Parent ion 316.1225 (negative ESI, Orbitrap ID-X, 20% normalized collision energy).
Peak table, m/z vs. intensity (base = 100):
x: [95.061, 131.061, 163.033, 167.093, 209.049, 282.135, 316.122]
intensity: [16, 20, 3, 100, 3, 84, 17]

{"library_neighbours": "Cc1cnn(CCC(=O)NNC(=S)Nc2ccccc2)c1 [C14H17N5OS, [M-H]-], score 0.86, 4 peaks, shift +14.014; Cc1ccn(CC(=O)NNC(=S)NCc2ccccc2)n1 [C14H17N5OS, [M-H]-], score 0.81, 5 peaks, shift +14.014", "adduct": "[M-H]-", "formula": "C15H19N5OS", "groups": "amide; aniline nitrogen; benzene ring; pyrazole", "smiles": "Cc1cccc(NC(=S)NNC(=O)Cn2nc(C)cc2C)c1"}
